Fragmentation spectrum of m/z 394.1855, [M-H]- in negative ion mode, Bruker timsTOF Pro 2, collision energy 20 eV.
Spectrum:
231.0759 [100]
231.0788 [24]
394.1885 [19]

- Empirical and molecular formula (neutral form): C19H24F3N5O
- Exercise: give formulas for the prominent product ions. 231.0759 C10H10F3N2O-
- Which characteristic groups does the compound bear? urea; benzene ring; trifluoromethyl
- Common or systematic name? 3-(2-{5H,6H,7H,8H,9H-[1,2,4]triazolo[4,3-a]azepin-3-yl}ethyl)-1-[(1R)-1-[4-(trifluoromethyl)phenyl]ethyl]urea
- Annotated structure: c1cc(C(F)(F)F)ccc1C(C)NC(=O)NCCc1nnc2n1CCCCC2
